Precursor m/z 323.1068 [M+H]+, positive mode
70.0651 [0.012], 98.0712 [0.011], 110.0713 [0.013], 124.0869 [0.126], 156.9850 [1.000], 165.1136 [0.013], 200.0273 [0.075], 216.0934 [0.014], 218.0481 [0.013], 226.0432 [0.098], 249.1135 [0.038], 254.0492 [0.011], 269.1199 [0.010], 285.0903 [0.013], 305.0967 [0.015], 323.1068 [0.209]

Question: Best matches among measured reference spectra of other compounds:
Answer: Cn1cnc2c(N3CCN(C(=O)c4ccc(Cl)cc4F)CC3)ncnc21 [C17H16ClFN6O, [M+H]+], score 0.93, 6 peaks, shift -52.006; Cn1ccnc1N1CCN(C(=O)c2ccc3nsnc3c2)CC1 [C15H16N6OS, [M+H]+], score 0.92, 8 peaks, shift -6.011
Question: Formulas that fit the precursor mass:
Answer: C15H16ClFN4O (-0.4 ppm), C7H18Cl2F2N8 (-1.3 ppm), C18H15ClN4 (+3.1 ppm), C12H17ClF2N4O2 (-4.0 ppm); 35 CHNOPSFCl formulas within 5 ppm
Question: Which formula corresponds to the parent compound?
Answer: C15H16ClFN4O
Question: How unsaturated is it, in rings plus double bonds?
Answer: 9
Question: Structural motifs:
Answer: amide, benzene ring, piperazine, imidazole, aryl fluoride, aryl chloride
Question: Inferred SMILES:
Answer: c1cn(C)c(N2CCN(C(=O)c3c(F)cccc3Cl)CC2)n1
Question: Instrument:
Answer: Orbitrap ID-X
Question: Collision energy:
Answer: NCE 45%
